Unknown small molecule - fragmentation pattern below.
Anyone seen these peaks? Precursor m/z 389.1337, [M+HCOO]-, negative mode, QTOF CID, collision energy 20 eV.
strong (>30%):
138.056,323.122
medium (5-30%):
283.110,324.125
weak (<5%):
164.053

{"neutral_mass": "344.1348", "precursor_ion": "C17H20F3N2O5-", "fragments": "323.122 C16H17F2N2O3-; 138.056 C7H8NO2-", "formula": "C16H19F3N2O3", "rdbe": "7", "groups": "alcohol; methoxy; urea; benzene ring; trifluoromethyl", "smiles": "COc1ccc(C(NC(=O)NC2C=CC(CO)C2)C(F)(F)F)cc1", "name": "3-[(1S,4R)-4-(hydroxymethyl)cyclopent-2-en-1-yl]-1-[2,2,2-trifluoro-1-(4-methoxyphenyl)ethyl]urea"}
